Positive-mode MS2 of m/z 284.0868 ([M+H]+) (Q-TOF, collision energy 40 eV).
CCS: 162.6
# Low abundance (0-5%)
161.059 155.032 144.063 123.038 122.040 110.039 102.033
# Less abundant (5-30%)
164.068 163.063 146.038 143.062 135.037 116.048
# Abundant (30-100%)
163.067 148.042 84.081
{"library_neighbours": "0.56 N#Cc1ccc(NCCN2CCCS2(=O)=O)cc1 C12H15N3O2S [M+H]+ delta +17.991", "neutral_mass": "283.0791", "formula": "C12H14FN3O2S", "precursor_ion": "C12H15FN3O2S+", "smiles": "N#Cc1ccc(NCCN2CCCS2(=O)=O)c(F)c1"}
